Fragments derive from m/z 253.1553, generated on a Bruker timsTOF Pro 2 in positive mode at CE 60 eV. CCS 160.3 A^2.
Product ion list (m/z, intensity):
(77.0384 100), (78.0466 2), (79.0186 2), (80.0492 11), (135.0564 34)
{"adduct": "[M+H]+", "formula": "C13H20N2O3", "smiles": "CC(C)(C)n1nc(C(=O)OCCO)cc1C1CC1"}
